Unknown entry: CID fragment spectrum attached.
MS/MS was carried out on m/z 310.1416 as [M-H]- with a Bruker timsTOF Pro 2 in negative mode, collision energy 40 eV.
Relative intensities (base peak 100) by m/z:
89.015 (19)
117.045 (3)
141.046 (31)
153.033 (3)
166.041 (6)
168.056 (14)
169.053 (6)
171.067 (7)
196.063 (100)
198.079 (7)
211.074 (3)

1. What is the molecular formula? C15H17N7O
2. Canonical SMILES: CC(C)NC(=O)CNc1ccc2nnc(-c3ccccn3)n2n1
